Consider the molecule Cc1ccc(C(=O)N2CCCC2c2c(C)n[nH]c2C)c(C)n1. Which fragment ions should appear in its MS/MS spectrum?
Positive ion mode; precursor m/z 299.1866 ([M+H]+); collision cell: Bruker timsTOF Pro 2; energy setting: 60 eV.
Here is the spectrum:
Mass,INTENSITY,Ion
77.039,31,C6H5+
78.034,4,C5H4N+
79.055,28,
80.050,4,C5H6N+
91.043,5,C6H5N+
93.058,7,C6H7N+
94.066,4,C6H8N+
106.066,100,C7H8N+
107.073,50,C7H9N+
108.081,11,C7H10N+
109.077,4,C6H9N2+
121.076,3,C7H9N2+
133.076,3,C8H9N2+
134.061,12,C8H8NO+
136.075,3,C8H10NO+
149.072,2,C8H9N2O+
Collision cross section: 168.3
